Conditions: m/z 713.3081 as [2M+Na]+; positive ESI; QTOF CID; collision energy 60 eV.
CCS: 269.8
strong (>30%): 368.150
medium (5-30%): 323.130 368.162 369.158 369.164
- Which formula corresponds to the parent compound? C17H20FN5O2
